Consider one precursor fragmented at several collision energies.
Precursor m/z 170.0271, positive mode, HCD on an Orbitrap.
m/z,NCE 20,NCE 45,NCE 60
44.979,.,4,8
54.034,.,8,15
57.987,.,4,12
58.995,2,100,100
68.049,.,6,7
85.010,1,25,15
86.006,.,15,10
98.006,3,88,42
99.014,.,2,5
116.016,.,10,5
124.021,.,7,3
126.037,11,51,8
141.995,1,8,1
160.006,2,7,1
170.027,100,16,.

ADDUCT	[M+H]+
FORMULA	C7H7NO2S
SMILES	O=C(O)c1cnc(C2CC2)s1
NAME	2-cyclopropyl-1,3-thiazole-5-carboxylic acid
